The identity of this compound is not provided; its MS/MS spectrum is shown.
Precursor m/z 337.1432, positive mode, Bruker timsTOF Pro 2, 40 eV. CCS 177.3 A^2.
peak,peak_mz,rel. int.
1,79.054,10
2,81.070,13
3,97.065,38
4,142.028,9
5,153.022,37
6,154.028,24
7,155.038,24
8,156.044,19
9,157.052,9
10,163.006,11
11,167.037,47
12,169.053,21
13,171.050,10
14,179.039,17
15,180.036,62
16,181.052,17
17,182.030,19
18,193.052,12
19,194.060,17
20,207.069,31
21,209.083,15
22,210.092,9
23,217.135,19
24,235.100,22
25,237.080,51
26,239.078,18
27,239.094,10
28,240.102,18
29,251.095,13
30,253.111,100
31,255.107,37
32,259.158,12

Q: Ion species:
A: [M+H]+
Q: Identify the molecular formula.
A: C16H21ClN4O2
Q: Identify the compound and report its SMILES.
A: Cc1nc(CNc2cc(Cl)ccc2N2CCC(CO)CC2)no1
